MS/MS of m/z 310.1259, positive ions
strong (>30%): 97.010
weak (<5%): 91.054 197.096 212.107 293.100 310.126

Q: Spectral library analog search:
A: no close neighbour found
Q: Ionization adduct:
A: [M+H]+
Q: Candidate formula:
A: C19H19NOS
Q: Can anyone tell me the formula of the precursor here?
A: C19H20NOS+
Q: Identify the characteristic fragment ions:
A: 91.054 = benzyl/tropylium
Q: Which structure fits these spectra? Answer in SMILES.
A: c1ccc(COc2cccc(CNCc3cccs3)c2)cc1
Q: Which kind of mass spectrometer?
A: Orbitrap ID-X
Q: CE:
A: NCE 20%
